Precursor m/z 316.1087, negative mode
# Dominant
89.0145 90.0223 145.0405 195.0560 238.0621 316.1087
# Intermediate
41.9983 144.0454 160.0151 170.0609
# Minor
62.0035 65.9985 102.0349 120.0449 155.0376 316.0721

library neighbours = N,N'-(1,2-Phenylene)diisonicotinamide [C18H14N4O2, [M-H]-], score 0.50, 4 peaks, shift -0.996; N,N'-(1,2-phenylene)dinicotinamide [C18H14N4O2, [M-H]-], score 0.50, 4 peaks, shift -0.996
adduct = [M-H]-
neutral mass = 317.1164
candidate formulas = C11H25ClFN3S2 (-0.8 ppm), C19H15N3O2 (-1.4 ppm), C12H20F4NO2P (-2.5 ppm), C14H15F4N3O (+2.7 ppm), C12H20FN5S2 (+4.9 ppm); 27 CHNOPSFCl formulas within 5 ppm
formula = C19H15N3O2
neutral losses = C6H6 (benzene) to 238.0621
diagnostic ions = 41.9983 = cyanate
rdbe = 14
smiles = c1cccc(C(=O)Nc2cccc(NC(=O)c3ccccc3)n2)c1
instrument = Orbitrap ID-X, MSn scans merged into one pseudo-MS2
collision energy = stepped or merged NCE 20/40/45/60
